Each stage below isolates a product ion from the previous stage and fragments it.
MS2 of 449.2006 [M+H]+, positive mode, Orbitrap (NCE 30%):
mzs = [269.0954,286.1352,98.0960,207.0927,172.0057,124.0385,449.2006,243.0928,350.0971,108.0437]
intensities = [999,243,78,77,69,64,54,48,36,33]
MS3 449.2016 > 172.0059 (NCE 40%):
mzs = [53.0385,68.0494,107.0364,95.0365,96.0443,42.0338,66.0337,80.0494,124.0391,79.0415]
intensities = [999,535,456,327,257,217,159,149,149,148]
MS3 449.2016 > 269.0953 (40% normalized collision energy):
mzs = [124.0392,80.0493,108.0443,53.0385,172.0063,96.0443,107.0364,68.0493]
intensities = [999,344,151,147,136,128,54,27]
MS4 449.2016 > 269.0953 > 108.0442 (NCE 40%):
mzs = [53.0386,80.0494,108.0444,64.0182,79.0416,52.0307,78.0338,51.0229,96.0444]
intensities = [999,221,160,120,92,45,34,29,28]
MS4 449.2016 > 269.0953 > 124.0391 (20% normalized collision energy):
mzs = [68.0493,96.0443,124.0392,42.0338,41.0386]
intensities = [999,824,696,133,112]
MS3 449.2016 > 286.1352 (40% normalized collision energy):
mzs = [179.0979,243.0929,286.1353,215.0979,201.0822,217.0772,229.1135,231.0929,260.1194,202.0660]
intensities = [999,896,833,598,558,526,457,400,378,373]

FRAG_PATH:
C22H30FN4O3S+ -(C16H24FN3)-> C6H6NO3S+
C22H30FN4O3S+ -(C10H13FN2)-> C12H17N2O3S+ -(C6H11NO2S)-> C6H6NO+
C22H30FN4O3S+ -(C6H13NO2S)-> C16H17FN3O+
{"formula": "C22H29FN4O3S", "smiles": "CC1CCN(S(=O)(=O)c2cc(C(=O)N3CCN(c4ccccc4F)CC3)n(C)c2)CC1", "name": "1-(2-FLUOROPHENYL)-4-{1-METHYL-4-[(4-METHYLPIPERIDIN-1-YL)SULFONYL]-1H-PYRROLE-2-CARBONYL}PIPERAZINE"}
